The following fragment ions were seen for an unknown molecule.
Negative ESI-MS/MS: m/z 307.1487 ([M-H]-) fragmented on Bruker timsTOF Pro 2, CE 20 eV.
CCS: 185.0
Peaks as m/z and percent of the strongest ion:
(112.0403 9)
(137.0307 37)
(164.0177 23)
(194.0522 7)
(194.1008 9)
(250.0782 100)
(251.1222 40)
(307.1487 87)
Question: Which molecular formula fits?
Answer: C16H24N2O2S
Question: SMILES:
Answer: CCC(=O)NCC(=O)Nc1ccc(SC(C)CC)cc1C
